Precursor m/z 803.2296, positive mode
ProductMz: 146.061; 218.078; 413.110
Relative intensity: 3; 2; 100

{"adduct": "[2M+Na]+", "neutral_mass": "390.1191", "formula": "C20H17F3N2O3", "groups": "amide, lactam, benzene ring, trifluoromethyl", "smiles": "FC(F)(F)Oc1ccc2c(c1)CCCN2C(=O)C1CC(=O)Nc2ccccc21", "instrument": "Bruker timsTOF Pro 2", "collision_energy": "60 eV", "ccs": "280.3"}
